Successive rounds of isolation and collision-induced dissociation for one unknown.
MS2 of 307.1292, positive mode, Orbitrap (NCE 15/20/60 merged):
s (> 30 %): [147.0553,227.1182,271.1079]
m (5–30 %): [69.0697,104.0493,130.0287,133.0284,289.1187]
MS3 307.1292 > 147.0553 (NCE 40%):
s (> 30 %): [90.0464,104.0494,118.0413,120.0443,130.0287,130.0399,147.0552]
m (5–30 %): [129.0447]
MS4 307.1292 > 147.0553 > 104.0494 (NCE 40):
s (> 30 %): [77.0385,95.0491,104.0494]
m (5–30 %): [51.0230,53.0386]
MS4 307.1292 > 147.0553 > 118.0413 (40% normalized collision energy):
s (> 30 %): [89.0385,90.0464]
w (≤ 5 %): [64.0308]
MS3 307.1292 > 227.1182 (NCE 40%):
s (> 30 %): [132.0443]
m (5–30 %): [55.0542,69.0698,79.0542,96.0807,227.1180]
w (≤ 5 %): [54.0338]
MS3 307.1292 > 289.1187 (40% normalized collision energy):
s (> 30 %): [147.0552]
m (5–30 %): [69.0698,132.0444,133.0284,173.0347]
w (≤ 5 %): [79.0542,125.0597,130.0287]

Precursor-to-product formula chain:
C15H19N2O5+ -(C7H12O4)-> C8H7N2O+ -(CHNO)-> C7H6N+
C15H19N2O5+ -(C7H12O4)-> C8H7N2O+ -(HN2)-> C8H6O+
C15H19N2O5+ -(CH4O4)-> C14H15N2O+
C15H19N2O5+ -(H2O)-> C15H17N2O4+
Question: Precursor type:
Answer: [M+H]+
Question: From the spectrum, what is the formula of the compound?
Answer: C15H18N2O5
Question: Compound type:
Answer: Benzene and substituted derivatives / Benzoic acids and derivatives
Question: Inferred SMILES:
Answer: O=C(O)CCCCCC(=O)NN=Cc1ccccc1C(=O)O
Question: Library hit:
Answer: IDE1
